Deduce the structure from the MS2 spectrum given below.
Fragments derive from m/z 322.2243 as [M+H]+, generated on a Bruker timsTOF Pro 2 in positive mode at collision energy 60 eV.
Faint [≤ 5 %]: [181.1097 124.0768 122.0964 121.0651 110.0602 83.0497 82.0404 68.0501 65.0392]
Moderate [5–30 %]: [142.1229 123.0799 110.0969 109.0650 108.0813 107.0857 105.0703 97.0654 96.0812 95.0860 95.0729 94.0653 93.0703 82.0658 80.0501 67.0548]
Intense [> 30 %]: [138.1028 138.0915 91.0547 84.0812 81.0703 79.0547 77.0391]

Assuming [M+H]+, subtracting the adduct gives 322.2243 - 1.0073 = 321.2170 Da for the neutral.
Searched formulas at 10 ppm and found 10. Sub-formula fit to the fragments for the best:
C16H27N5O2 +1.7 ppm, 96%
C13H28FN5O3 -1.9 ppm, 38%
C14H26F3N5 +9.3 ppm, 67%
C11H25F2N9 -9.6 ppm, 67%
Preferred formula C16H27N5O2 -- +1.7 ppm, RDBE 6, strongest fragment support.
Annotated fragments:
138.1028 C7H12N3+, loss of C9H16N2O2
138.0915 C8H12NO+, loss of C8H16N4O
91.0547 C7H7+, loss of C9H21N5O2
84.0812 C5H10N+, loss of C11H18N4O2
81.0703 C6H9+, loss of C10H19N5O2
79.0547 C6H7+, loss of C10H21N5O2
77.0391 C6H5+, loss of C10H23N5O2
Fragments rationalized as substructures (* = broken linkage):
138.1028 *Cc1n[nH]c(C(C)(C)C)n1
138.0915 *N1CCC2(CCOCC2)C1
Pretty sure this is CC(C)(C)c1nc(CNC(=O)N2CCC3(CCOCC3)C2)n[nH]1 - formula checks out as C16H27N5O2.
